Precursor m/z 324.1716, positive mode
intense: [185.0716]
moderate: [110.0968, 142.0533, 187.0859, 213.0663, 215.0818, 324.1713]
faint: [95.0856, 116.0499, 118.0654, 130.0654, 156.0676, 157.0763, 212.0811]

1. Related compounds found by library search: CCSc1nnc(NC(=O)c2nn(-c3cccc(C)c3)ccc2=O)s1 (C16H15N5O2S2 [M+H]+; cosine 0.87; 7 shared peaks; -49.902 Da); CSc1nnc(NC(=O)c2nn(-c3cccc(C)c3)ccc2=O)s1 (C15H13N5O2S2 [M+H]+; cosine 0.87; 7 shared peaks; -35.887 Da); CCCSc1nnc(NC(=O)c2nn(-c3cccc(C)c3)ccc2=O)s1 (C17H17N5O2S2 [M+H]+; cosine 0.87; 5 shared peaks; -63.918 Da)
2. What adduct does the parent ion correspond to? [M+H]+
3. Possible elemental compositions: C9H22FN9OS (-2.7 ppm), C19H21N3O2 (+2.9 ppm), C13H23F2N3O4 (-4.1 ppm), C14H19F2N7 (-8.3 ppm); 28 CHNOPSFCl formulas within 10 ppm
4. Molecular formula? C19H21N3O2
5. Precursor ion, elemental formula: C19H22N3O2+
6. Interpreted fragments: 213.0663 C12H9N2O2+, 185.0716 C11H9N2O+, 142.0533 C9H6N2+
7. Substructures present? amide; benzene ring; pyrrolidine
8. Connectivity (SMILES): Cc1cc(=O)c(C(=O)N2CC3CCCC3C2)nn1-c1ccccc1
9. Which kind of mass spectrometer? Bruker timsTOF Pro 2
10. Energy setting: 40 eV
11. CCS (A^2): 176.9
